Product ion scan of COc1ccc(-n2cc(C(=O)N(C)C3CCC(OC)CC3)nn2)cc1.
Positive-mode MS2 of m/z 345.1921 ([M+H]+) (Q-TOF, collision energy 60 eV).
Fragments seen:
79.0540 29
81.0698 46
104.0495 17
105.0574 27
117.0572 21
131.0369 26
133.0526 100
146.0601 19
CCS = 183.5
